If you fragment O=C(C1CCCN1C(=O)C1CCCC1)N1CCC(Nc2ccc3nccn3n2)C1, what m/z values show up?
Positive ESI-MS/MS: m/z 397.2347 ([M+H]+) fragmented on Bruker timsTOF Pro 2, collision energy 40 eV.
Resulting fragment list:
397.2366;50 [C21H29N6O2+] | 301.1782;475 [C15H21N6O+] | 232.1199;56 [C11H14N5O+] | 204.1254;850 [C10H14N5+] | 194.1184;201 [C11H16NO2+] | 166.1236;693 [C10H16NO+] | 97.0651;133 [C6H9O+] | 70.0657;1000 [C4H8N+] | 69.0702;25 [C5H9+]
CCS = 198.3
